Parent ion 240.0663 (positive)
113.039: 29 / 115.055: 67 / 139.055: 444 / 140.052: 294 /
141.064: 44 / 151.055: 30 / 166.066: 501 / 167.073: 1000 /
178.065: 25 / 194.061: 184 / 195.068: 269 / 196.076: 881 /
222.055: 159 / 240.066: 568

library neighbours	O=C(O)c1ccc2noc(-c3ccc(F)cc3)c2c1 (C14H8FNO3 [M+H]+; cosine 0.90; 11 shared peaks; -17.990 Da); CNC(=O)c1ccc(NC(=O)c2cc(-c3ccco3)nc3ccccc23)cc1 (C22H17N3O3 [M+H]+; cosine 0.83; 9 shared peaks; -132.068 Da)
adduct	[M+H]+
candidate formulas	C7H15ClN3O2P (-0.1 ppm), C7H9N7OS (+0.4 ppm), C14H9NO3 (+3.3 ppm); 18 CHNOPSFCl formulas within 10 ppm
formula	C14H9NO3
fragments	196.076 C13H10NO+; 167.073 C12H9N+; 166.066 C12H8N+
name	3-phenyl-2,1-benzoxazole-5-carboxylic acid
smiles	O=C(O)c1ccc2noc(-c3ccccc3)c2c1
instrument	Bruker timsTOF Pro 2
collision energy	stepped 20/40/60 eV
ccs	151.5
